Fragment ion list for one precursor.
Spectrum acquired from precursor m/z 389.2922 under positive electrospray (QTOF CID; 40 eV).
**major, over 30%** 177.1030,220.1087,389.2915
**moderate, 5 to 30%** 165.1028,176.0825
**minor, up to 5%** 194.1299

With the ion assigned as [M+H]+, the free molecule has mass 389.2922 - 1.0073 = 388.2849.
Mass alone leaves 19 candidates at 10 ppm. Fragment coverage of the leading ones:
C22H36N4O2 +2.8 ppm, 100%
C17H37ClN8 +5.0 ppm, 100%
C20H35F3N4 +9.1 ppm, 58%
C18H32N10 +9.7 ppm, 100%
Candidates C22H36N4O2 and C18H32N10 explain the spectrum equally; C22H36N4O2 is correct (+2.8 ppm, RDBE 7).
Peak-by-peak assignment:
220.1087 C11H14N3O2+, loss of C11H23N
194.1299 C10H16N3O+, loss of C12H21NO
177.1030 C10H13N2O+, loss of C12H24N2O
176.0825 C9H10N3O+, loss of C13H27NO
165.1028 C9H13N2O+, loss of C13H24N2O
Which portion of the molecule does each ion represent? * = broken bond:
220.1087 *C(=O)NCc1ccc(N2CCOCC2)nc1
194.1299 *NCc1ccc(N2CCOCC2)nc1
177.1030 *Cc1ccc(N2CCOCC2)nc1
176.0825 *CCNC(=O)NCc1ccc(*)nc1
The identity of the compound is CC1CC(CCNC(=O)NCc2ccc(N3CCOCC3)nc2)CC(C)(C)C1, formula C22H36N4O2.
